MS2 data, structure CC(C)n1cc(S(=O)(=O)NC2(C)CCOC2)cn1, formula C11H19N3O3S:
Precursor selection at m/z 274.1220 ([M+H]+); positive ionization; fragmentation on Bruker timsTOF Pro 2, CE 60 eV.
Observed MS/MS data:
67.0289/150 <C3H3N2+>
68.0368/51 <C3H4N2+>
69.0452/999 <C3H5N2+>
79.9802/770 <H2NO2S+>
83.0248/64
130.9909/343 <C3H3N2O2S+>
132.9921/24
148.0186/223
